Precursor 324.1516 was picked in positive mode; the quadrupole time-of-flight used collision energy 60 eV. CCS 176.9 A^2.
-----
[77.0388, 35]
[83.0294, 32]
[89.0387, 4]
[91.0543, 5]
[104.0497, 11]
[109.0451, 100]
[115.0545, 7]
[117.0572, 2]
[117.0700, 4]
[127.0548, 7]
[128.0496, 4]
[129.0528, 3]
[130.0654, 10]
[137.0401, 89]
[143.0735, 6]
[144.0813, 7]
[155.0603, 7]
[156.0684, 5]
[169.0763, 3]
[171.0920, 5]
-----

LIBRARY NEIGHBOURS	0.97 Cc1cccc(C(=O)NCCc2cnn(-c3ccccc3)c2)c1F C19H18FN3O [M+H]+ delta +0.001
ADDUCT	[M+H]+
NEUTRAL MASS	323.1434
CANDIDATE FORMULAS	C19H18FN3O (+2.9 ppm), C11H22FN5O3S (+4.9 ppm), C14H24F2NO3P (-5.8 ppm), C9H22N7O4P (-8.6 ppm); 36 CHNOPSFCl formulas within 10 ppm
FORMULA	C19H18FN3O
PRECURSOR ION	C19H19FN3O+
FRAGMENTS	155.0603 C10H7N2+, 144.0813 C10H10N+, 143.0735 C10H9N+, 137.0401 C8H6FO+, 130.0654 C9H8N+, 109.0451 C7H6F+, 104.0497 C7H6N+, 77.0388 C6H5+
SMILES	Cc1ccc(C(=O)NCCc2cnn(-c3ccccc3)c2)c(F)c1
